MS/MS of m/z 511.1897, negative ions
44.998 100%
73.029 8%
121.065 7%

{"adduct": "[M+HCOO]-", "neutral_mass": "466.1922", "candidate_formulas": "C25H32ClFO5 (-1.6 ppm), C18H28F6N2O5 (+2.7 ppm), C22H40ClO2PS2 (+4.1 ppm); 123 CHNOPSFCl formulas within 5 ppm", "formula": "C25H32ClFO5", "precursor_ion": "C26H33ClFO7-", "name": "Clobetasol propionate", "smiles": "O=C1C=CC2(C)C(=C1)CCC1C3CC(C)C(OC(=O)CC)(C(=O)CCl)C3(C)CC(O)C12F", "instrument": "Orbitrap ID-X", "collision_energy": "NCE 60"}
